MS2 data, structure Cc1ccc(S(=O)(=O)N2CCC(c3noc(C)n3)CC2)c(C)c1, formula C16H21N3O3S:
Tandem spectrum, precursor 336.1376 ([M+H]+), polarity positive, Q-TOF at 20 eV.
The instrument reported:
{"x": [105.070, 124.087, 166.098, 167.106, 169.032, 250.088, 277.103, 294.128, 295.125, 296.120, 296.129, 336.139],
 "ab": [156, 57, 75, 77, 201, 33, 27, 1000, 41, 61, 35, 493]}
Ion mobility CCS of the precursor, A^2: 174.0
